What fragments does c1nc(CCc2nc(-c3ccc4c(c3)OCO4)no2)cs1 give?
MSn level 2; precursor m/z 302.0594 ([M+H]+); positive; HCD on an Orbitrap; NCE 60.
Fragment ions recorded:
strong (>30%): 112.0212
medium (5-30%): 62.0182 85.0103 98.0056 116.0162 140.0162
weak (<5%): 44.9792 46.9948 61.0104 70.9947
